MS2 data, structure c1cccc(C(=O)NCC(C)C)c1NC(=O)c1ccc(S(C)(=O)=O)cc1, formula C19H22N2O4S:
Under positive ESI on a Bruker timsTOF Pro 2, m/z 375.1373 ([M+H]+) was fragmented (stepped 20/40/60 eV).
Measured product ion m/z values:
m/z 74.096 | 17.5 C4H12N+ / 121.029 | 36.5 / 146.024 | 15.5 C8H4NO2+ / 183.012 | 39.2 C8H7O3S+ / 223.063 | 13.0 C14H9NO2+ / 302.048 | 100.0 C15H12NO4S+ / 304.047 | 8.9.
